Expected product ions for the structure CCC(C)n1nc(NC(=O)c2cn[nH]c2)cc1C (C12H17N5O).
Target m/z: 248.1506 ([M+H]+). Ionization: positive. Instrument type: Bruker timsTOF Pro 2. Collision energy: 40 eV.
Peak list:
174.0778 100
98.0717 80
95.0245 46
124.0509 19
94.0405 7
81.0452 4
69.0453 3
CCS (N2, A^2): 159.5
